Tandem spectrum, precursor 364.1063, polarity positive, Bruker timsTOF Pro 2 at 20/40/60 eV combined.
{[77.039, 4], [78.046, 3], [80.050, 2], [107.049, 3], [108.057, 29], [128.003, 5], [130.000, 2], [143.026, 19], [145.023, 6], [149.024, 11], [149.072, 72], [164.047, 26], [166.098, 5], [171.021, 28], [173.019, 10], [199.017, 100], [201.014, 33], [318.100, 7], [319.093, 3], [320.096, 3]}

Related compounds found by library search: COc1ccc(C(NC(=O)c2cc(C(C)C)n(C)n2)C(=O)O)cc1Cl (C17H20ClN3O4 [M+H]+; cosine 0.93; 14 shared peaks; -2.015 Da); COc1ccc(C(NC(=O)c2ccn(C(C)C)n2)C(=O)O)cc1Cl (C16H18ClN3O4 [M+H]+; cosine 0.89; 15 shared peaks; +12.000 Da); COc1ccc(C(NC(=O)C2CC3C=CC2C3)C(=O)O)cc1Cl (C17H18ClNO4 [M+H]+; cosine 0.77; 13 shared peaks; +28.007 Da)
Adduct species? [M+H]+
Candidate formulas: C17H18ClN3O4 (+1.2 ppm), C20H17ClF3N (-3.1 ppm), C14H17F3N3O3P (+8.4 ppm); 111 CHNOPSFCl formulas within 10 ppm
Suggest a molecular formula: C17H18ClN3O4
Diagnostic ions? 77.039 = phenyl
Compound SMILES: COc1ccc(C(NC(=O)c2cc(C3CC3)n(C)n2)C(=O)O)cc1Cl
